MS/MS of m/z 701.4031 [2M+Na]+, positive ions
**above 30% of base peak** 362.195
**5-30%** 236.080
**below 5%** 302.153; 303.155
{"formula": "C19H25N5O", "fragments": "362.195 C19H25N5NaO+; 236.080 C12H11N3NaO+", "smiles": "O=C(NCc1nccn1Cc1ccccc1)N1CCN(C2CC2)CC1", "name": "N-[(1-benzyl-1H-imidazol-2-yl)methyl]-4-cyclopropylpiperazine-1-carboxamide", "instrument": "Bruker timsTOF Pro 2", "collision_energy": "20/40/60 eV combined", "ccs": "274.4"}
